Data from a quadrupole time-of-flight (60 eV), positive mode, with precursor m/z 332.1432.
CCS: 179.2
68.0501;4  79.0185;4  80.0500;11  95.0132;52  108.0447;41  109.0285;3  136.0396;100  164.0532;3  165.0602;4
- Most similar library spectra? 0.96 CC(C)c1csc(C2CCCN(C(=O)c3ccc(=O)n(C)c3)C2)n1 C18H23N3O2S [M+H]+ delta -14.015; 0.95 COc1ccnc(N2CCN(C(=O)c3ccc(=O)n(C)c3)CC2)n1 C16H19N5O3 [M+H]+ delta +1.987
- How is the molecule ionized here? [M+H]+
- What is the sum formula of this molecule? C17H21N3O2S
- Peak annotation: 136.0396 C7H6NO2+; 108.0447 C6H6NO+; 80.0500 C5H6N+
- Structure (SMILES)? CCc1csc(C2CCCN(C(=O)c3ccc(=O)n(C)c3)C2)n1
